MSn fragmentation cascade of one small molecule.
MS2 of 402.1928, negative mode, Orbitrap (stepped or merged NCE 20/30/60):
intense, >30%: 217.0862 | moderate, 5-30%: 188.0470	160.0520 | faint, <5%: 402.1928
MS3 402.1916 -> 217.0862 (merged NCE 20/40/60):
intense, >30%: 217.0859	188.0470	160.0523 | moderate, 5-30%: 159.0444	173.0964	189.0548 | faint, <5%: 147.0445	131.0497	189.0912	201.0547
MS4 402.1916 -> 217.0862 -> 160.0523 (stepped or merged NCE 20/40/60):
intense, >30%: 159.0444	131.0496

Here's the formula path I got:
C22H28NO6- -(C9H15NO3)-> C13H13O3- -(C3H5O)-> C10H8O2-
- What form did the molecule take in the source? [M-H]-
- Proposed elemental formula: C22H29NO6
- Putative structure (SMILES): CCCc1cc(=O)oc2c(C)c(OC(C)C(=O)NC(C(=O)O)C(C)CC)ccc12
- Exam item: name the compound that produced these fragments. EiM07-16925
